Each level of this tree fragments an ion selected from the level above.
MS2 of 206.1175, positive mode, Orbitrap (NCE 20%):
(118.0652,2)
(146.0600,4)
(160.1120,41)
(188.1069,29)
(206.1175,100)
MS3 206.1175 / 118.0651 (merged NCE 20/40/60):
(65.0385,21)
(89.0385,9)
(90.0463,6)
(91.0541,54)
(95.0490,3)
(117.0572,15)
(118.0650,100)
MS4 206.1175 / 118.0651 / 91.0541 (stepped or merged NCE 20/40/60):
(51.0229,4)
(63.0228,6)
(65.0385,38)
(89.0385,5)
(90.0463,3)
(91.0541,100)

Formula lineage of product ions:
C12H16NO2+, minus C4H8O2 gives C8H8N+, minus CHN gives C7H7+
Which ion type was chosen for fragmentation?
[M+H]+
Neutral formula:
C12H15NO2
What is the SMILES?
O=C(O)Cc1ccccc1N1CCCC1
